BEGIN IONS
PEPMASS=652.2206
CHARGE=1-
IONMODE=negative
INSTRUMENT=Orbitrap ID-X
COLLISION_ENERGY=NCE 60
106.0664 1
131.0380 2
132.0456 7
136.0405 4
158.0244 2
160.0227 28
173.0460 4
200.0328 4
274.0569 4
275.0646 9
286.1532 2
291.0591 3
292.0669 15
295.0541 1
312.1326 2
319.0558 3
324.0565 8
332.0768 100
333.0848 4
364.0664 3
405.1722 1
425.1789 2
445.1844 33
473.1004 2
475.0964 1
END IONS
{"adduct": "[M+HCOO]-", "precursor_ion": "C33H33F3N5O4S-", "formula": "C32H32F3N5O2S", "rdbe": "18", "groups": "amide; tertiary amine; benzene ring; pyridine; piperazine; thiophene; trifluoromethyl", "smiles": "N(C(=O)c1ccc(C)c(NC(=O)c2cncc(-c3cccs3)c2)c1)c1ccc(CN2CCN(CC)CC2)c(C(F)(F)F)c1", "name": "ALW-II-41-27"}
